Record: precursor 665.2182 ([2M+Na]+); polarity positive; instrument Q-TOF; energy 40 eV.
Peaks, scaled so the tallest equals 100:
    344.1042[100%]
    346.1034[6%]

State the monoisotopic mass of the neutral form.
321.1147
Formula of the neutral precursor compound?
C15H19N3O3S
From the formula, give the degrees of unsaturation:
8
Predicted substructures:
sulfonamide, benzene ring
Any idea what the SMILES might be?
CCOc1ccc(S(=O)(=O)NC(C)c2cnccn2)cc1C
